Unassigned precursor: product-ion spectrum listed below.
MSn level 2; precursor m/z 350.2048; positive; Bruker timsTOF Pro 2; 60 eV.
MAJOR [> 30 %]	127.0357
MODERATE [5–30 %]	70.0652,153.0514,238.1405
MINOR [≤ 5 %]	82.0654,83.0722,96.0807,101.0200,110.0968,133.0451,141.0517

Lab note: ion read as [M+H]+, so M = 350.2048 - 1.0073 = 349.1975 Da.
Of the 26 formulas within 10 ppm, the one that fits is C19H25F2N3O (+2.7 ppm, RDBE 8).
Sub-formulas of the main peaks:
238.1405 C14H18F2N+, loss of C5H8N2O
153.0514 C9H7F2+, loss of C10H19N3O
127.0357 C7H5F2+, loss of C12H21N3O
70.0652 C4H8N+, loss of C15H18F2N2O
Assigned: 4-[2-(2,4-difluorophenyl)ethyl]-1-{[5-(propan-2-yl)-1,3,4-oxadiazol-2-yl]methyl}piperidine / C19H25F2N3O / CC(C)c1nnc(CN2CCC(CCc3ccc(F)cc3F)CC2)o1
